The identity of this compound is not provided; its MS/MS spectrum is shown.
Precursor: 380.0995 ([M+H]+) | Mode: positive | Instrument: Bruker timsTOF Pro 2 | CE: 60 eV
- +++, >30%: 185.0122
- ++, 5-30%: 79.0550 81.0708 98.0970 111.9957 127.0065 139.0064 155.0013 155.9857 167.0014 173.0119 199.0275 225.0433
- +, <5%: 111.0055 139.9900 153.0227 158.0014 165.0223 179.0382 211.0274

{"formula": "C15H17ClF3N3O3", "smiles": "O=C(CC(F)(F)F)NCC1CCCN(c2ncc(C(=O)O)cc2Cl)C1", "name": "5-chloro-6-{3-[(3,3,3-trifluoropropanamido)methyl]piperidin-1-yl}pyridine-3-carboxylic acid"}
